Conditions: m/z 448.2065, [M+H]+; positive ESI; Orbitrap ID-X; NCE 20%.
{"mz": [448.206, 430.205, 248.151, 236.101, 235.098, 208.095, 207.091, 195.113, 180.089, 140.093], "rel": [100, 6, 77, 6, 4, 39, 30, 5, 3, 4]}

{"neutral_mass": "447.1994", "candidate_formulas": "C21H24F3N7O (-0.5 ppm), C17H31FN7O2PS (+2.4 ppm), C18H25N9O5 (+3.0 ppm), C16H33ClF2N5O3P (+3.3 ppm); 75 CHNOPSFCl formulas within 5 ppm", "formula": "C21H24F3N7O", "precursor_ion": "C21H25F3N7O+", "smiles": "CNc1nc(C)nc(NC2CCCC(C(=O)NCc3ccc(C#N)cc3C(F)(F)F)C2)n1"}
